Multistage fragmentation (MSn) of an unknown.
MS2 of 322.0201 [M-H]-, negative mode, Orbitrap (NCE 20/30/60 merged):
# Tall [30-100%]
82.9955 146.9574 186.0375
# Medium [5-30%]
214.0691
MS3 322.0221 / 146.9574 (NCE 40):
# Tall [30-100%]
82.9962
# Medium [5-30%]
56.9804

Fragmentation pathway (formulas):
C14H12NO4S2-, minus C10H9NO2 gives C4H3O2S2-
FORMULA: C14H13NO4S2
SMILES: O=C(O)c1sccc1S(=O)(=O)N1CCCc2ccccc21
